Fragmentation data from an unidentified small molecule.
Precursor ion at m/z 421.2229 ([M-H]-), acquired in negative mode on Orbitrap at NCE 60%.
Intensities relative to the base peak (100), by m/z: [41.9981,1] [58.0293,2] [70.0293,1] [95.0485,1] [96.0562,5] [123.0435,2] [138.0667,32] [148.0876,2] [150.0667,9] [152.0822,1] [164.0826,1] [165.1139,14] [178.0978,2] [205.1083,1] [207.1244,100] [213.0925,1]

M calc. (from [M-H]-): 421.2229 + 1.0073 = 422.2302 Da
Formula: C24H30N4O3, -3.8 ppm, RDBE 12 (one of 39 candidates at 5 ppm).
Assign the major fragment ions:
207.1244 C10H15N4O-, loss of C14H14O2
165.1139 C8H13N4-, loss of C16H16O3
150.0667 C7H8N3O-, loss of C17H21NO2
138.0667 C6H8N3O-, loss of C18H21NO2
96.0562 C4H6N3-, loss of C20H23NO3
Annotation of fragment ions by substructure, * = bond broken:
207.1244 *N1CCCC(c2[nH]ncc2NC(C)=O)C1
165.1139 *Nc1cn[nH]c1C1CCCN(*)C1
138.0667 *C(*)c1[nH]ncc1NC(C)=O
Compound: CC(=O)Nc1cn[nH]c1C1CCCN(C(=O)Cc2coc3cc(C)c(C(C)C)cc23)C1; Formula: C24H30N4O3
